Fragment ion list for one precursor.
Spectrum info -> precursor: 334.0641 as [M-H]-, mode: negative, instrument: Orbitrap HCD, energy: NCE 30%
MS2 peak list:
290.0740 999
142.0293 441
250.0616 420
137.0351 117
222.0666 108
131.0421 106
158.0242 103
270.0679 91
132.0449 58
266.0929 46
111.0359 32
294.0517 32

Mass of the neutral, [M-H]- basis: 334.0641 + 1.0073 = 335.0714 Da
The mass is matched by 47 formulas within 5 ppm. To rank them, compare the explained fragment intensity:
C15H11F2N3O4 -1.2 ppm, 97%
C7H13ClF3N7O3 -2.0 ppm, 94%
C8H17ClF2N5O3P -3.5 ppm, 87%
C8H19FN3O6PS -0.7 ppm, 86%
In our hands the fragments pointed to C15H11F2N3O4: -1.2 ppm, RDBE 11.
Explaining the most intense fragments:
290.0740 C14H10F2N3O2-, loss of carbon dioxide (CO2)
270.0679 C14H9FN3O2-, loss of CHFO2
250.0616 C14H8N3O2-, loss of CH2F2O2
222.0666 C13H8N3O-, loss of C2H2F2O3
158.0242 C9H4NO2-, loss of C6H6F2N2O2
142.0293 C9H4NO-, loss of C6H6F2N2O3
131.0421 C5H5F2N2-, loss of C10H5NO4
Structural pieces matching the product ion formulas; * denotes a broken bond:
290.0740 *c1cc2cc(NC(=O)c3cnn(C)c3C(F)F)ccc2o1
131.0421 *c1cnn(C)c1C(F)F
Our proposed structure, Cn1ncc(C(=O)Nc2ccc3oc(C(=O)O)cc3c2)c1C(F)F, matches the formula C15H11F2N3O4.
